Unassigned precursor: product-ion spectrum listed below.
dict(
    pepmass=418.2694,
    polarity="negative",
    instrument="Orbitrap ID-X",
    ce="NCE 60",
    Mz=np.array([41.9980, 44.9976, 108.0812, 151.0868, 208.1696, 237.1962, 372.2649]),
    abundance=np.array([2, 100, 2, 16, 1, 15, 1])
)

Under [M+HCOO]-, neutral M equals 418.2694 - 44.9982 = 373.2712 Da.
Mass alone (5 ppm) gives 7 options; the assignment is C22H35N3O2, error -4.6 ppm, RDBE 7.
Peak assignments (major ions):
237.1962 C14H25N2O-, loss of C9H11NO3
151.0868 C8H11N2O-, loss of C15H25NO3
So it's Cc1[nH]c(C(=O)N2CCC(CC(=O)NC3CCCCCC3)CC2)c(C)c1C, which fits C22H35N3O2.
